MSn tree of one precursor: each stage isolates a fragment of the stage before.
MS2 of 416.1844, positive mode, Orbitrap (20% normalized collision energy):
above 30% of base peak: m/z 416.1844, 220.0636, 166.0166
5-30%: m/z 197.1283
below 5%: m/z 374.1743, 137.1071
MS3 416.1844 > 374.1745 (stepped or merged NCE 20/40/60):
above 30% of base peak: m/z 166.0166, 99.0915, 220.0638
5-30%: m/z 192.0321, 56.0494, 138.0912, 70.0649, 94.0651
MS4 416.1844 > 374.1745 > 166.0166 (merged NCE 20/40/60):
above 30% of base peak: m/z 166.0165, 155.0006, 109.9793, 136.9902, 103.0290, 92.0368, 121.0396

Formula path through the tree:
C21H27ClN5O2+ -(C2H2O)-> C19H25ClN5O+ -(C12H20N2O)-> C7H5ClN3+
{"adduct": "[M+H]+", "formula": "C21H26ClN5O2", "name": "6-(4-{[4-(4-acetylpiperazin-1-yl)but-2-yn-1-yl]oxy}piperidin-1-yl)-5-chloropyridine-3-carbonitrile", "smiles": "CC(=O)N1CCN(CC#CCOC2CCN(c3ncc(C#N)cc3Cl)CC2)CC1"}
